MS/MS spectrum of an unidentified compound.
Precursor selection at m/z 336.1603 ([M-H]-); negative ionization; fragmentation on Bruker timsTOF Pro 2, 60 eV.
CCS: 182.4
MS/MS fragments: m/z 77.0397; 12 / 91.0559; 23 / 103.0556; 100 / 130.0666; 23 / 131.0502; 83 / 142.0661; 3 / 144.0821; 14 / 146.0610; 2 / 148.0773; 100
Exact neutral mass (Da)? 337.1678. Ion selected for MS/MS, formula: C21H22NO3-. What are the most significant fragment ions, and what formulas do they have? 148.0773 C9H10NO-; 144.0821 C10H10N-; 131.0502 C9H7O-; 130.0666 C9H8N-; 103.0556 C8H7-; 91.0559 C7H7-; 77.0397 C6H5-. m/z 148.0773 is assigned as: C9H10NO-. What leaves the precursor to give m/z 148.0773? C12H12O2. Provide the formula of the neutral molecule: C21H23NO3. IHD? 11. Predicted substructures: carboxylic acid, amide, benzene ring. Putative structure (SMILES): CC1(NC(=O)CCc2ccccc2C(=O)O)CCCc2ccccc21.
